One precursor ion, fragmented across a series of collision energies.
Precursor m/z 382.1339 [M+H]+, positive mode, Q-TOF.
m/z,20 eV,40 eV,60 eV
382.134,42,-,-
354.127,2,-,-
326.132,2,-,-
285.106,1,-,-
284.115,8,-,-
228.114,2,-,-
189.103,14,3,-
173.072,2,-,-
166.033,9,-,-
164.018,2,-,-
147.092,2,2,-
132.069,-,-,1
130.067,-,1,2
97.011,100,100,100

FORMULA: C19H19N5O2S
SMILES: CC(=O)Nc1cccc2c1CCN(C(=O)c1cn(Cc3cccs3)nn1)C2
NAME: N-(2-{1-[(thiophen-2-yl)methyl]-1H-1,2,3-triazole-4-carbonyl}-1,2,3,4-tetrahydroisoquinolin-5-yl)acetamide
